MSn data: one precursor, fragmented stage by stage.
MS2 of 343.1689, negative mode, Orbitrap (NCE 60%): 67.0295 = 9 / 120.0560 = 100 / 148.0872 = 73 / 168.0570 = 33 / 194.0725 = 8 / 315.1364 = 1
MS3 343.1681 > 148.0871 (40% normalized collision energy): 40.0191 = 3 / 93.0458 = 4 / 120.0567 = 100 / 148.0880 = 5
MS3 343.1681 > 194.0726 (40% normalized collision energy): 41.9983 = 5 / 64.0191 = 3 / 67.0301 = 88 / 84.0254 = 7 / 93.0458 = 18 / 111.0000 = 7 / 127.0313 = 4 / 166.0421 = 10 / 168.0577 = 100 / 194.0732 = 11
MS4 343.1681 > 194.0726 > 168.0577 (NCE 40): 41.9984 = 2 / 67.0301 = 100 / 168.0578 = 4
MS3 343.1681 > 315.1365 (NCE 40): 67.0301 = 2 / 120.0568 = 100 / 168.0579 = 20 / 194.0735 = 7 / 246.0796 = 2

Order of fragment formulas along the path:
C17H20FN6O- -(C9H10FN3O)-> C8H10N3-
C17H20FN6O- -(C2H4)-> C15H16FN6O-
adduct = [M-H]-
formula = C17H21FN6O
smiles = Cc1nc(N2CCN(c3cc(C4CCC4)ncn3)CC2)[nH]c(=O)c1F
